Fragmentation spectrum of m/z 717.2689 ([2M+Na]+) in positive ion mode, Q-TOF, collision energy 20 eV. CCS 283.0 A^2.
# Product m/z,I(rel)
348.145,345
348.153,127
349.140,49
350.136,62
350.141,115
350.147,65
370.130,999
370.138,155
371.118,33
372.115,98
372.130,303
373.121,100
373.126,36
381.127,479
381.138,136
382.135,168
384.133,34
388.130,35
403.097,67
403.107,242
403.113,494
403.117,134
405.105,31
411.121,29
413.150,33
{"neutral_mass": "347.1401", "formula": "C18H22ClN3O2", "precursor_ion": "C36H44Cl2N6NaO4+"}
